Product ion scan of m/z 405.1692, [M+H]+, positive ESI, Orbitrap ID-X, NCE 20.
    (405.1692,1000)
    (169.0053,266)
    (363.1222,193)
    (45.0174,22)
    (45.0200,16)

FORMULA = C20H25ClN4O3
PRECURSOR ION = C20H26ClN4O3+
NEUTRAL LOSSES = C3H6 (propene) to 363.1222
GROUPS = amide, methoxy, benzene ring, piperazine, pyrimidine, aryl chloride
SMILES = CCCOc1cc(N2CCN(C(=O)c3cc(Cl)ccc3OC)CC2)nc(C)n1
